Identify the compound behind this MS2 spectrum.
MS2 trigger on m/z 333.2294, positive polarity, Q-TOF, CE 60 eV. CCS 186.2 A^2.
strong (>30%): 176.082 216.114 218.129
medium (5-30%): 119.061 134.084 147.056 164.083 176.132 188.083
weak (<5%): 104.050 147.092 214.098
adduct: [M+H]+
neutral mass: 332.2212
fragments: 218.129 C12H16N3O+; 216.114 C12H14N3O+; 176.132 C11H16N2+; 176.082 C9H10N3O+; 164.083 C8H10N3O+; 147.056 C8H7N2O+; 134.084 C8H10N2+; 119.061 C7H7N2+
formula: C18H28N4O2
rdbe: 7
smiles: Cc1cc(CNC(=O)N2CCCC2(C)CO)cc(N2CCCC2)n1
